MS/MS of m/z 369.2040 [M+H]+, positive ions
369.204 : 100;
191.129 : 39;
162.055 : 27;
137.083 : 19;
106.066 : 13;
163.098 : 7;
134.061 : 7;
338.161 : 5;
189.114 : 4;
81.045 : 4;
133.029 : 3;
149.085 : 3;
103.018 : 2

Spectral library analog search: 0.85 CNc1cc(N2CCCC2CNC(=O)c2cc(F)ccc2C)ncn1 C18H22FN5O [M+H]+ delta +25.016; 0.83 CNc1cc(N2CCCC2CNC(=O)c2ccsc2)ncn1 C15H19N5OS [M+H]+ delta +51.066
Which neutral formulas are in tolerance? C17H37O2PS2 (-1.5 ppm), C19H24N6O2 (+1.8 ppm), C18H28F4O3 (-2.0 ppm), C16H28N6O2S (-7.4 ppm); 53 CHNOPSFCl formulas within 10 ppm
Formula: C19H24N6O2
How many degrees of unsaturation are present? 11
What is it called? N1-methyl-N3-({1-[6-(methylamino)pyrimidin-4-yl]pyrrolidin-2-yl}methyl)benzene-1,3-dicarboxamide
Report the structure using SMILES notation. CNC(=O)c1cccc(C(=O)NCC2CCCN2c2cc(NC)ncn2)c1
Which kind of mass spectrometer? Bruker timsTOF Pro 2
Collision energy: 20/40/60 eV combined
CCS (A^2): 180.5
